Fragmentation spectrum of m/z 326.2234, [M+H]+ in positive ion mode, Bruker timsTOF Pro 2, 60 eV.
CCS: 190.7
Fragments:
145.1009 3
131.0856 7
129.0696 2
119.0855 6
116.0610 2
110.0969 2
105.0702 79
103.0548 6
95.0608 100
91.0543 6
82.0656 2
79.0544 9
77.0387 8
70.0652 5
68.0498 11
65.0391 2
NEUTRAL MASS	325.2154
PRECURSOR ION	C20H28N3O+
FORMULA	C20H27N3O
RDBE	9
SMILES	Cc1ccc(CCC2CCN(C(=O)Cn3cc(C)cn3)CC2)cc1
NAME	2-(4-methyl-1H-pyrazol-1-yl)-1-{4-[2-(4-methylphenyl)ethyl]piperidin-1-yl}ethan-1-one
